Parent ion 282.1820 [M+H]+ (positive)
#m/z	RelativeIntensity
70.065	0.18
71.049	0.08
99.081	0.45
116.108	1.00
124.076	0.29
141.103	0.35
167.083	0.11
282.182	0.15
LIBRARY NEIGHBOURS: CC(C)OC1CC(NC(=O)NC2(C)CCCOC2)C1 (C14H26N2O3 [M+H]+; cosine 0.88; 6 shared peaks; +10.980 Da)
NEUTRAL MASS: 281.1739
FORMULA: C14H23N3O3
GROUPS: urea
NAME: 1-[2-(3,5-dimethyl-1,2-oxazol-4-yl)ethyl]-3-[(1s,3s)-3-ethoxycyclobutyl]urea
SMILES: CCOC1CC(NC(=O)NCCc2c(C)noc2C)C1
INSTRUMENT: Bruker timsTOF Pro 2
COLLISION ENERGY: 20 eV
CCS: 161.1
